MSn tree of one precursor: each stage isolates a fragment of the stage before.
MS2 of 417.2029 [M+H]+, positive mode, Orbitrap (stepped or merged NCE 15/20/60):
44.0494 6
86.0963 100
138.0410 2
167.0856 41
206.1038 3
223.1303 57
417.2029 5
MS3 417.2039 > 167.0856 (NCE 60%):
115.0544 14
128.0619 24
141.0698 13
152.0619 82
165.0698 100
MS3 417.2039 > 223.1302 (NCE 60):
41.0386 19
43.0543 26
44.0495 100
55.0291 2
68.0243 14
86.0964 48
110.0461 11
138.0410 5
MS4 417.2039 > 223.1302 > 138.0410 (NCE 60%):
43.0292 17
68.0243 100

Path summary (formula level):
C23H25N6O2+ -(C10H14N6O2)-> C13H11+
C23H25N6O2+ -(C14H10O)-> C9H15N6O+ -(C5H11N)-> C4H4N5O+
- What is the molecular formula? C23H24N6O2
- Connectivity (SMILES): CC(C)CC(NC(=O)Cc1ccc(-c2ccccc2)cc1)c1nc(-c2ncn[nH]2)no1
